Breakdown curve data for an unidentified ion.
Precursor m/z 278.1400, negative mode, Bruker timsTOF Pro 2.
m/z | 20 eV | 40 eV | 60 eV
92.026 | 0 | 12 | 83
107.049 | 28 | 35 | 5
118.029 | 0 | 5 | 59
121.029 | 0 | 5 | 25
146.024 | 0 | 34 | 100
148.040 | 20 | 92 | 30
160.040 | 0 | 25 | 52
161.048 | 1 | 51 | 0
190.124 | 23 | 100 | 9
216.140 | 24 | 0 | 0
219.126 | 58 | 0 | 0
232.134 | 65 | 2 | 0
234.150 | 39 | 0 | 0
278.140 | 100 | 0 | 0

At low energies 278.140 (C15H20NO4-) dominates the spectrum; 146.024 (C8H4NO2-) does so at high energies.
The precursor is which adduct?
[M-H]-
For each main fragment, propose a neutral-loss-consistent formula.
234.150 C14H20NO2-; 232.134 C14H18NO2-; 219.126 C13H17NO2-; 216.140 C14H18NO-; 190.124 C12H16NO-; 161.048 C9H7NO2-; 160.040 C9H6NO2-; 148.040 C8H6NO2-
Chemical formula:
C15H21NO4
Deduced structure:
O=C(c1ccc(OC)cc1)N(CC(=O)O)CC(C)(C)C
